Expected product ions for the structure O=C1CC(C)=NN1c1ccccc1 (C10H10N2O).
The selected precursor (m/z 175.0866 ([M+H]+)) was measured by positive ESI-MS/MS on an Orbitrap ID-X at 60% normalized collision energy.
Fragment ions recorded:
BEGIN PEAKS
mz:42.034 int:26
mz:44.049 int:58
mz:54.034 int:26
mz:65.038 int:100
mz:79.054 int:24
mz:92.049 int:35
mz:95.049 int:37
mz:106.065 int:29
END PEAKS
